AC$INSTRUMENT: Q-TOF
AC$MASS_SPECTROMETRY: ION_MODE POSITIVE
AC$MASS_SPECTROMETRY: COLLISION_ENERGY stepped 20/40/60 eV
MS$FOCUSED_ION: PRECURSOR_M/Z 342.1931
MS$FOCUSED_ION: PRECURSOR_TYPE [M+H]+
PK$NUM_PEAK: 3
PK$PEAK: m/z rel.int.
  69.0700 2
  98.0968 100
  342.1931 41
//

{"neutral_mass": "341.1852", "candidate_formulas": "C18H23N5O2 (+1.9 ppm), C14H29ClFN3O3 (-6.8 ppm), C16H22F3N5 (+9.1 ppm); 33 CHNOPSFCl formulas within 10 ppm", "formula": "C18H23N5O2", "fragments": "98.0968 C6H12N+", "smiles": "CC1CCN(CC(=O)N2CC(C)(c3nnc(-c4ccccn4)o3)C2)C1"}
